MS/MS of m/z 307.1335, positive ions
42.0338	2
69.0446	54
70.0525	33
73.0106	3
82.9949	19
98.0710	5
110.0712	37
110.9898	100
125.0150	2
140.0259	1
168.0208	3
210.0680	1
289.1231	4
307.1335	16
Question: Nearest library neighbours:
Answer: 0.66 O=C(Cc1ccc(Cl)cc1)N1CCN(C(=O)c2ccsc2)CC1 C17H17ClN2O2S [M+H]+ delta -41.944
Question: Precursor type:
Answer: [M+H]+
Question: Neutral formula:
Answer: C13H18N6OS
Question: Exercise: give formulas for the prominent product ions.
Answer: 289.1231 C13H17N6S+; 110.9898 C5H3OS+; 82.9949 C4H3S+
Question: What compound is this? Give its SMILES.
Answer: CN(C)c1nc(CNC(=O)c2ccsc2)nc(N(C)C)n1
Question: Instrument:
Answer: Orbitrap ID-X, MSn scans merged into one pseudo-MS2
Question: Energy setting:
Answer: merged NCE 20/40/45/60
